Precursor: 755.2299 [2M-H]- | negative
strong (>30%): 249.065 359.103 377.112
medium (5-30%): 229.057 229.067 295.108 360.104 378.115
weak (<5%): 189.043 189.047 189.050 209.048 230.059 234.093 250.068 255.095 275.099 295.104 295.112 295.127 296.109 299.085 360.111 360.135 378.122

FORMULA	C16H18F4N2O4
SMILES	Cc1c(F)cc(C(=O)NCC(F)(F)F)cc1NC(=O)CC(C)(C)C(=O)O
INSTRUMENT	Bruker timsTOF Pro 2
COLLISION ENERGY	20/40/60 eV combined
CCS	246.0
